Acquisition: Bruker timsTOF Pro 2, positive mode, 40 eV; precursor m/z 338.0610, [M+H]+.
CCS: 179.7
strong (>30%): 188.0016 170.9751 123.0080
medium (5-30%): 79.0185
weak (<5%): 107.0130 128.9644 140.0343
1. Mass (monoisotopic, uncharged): 337.0533
2. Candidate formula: C14H12FN3O4S
3. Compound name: 5-[3-(4-fluoro-3-methylphenyl)-1,2,4-oxadiazol-5-yl]-2-methylfuran-3-sulfonamide
4. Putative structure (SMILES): Cc1cc(-c2noc(-c3cc(S(N)(=O)=O)c(C)o3)n2)ccc1F
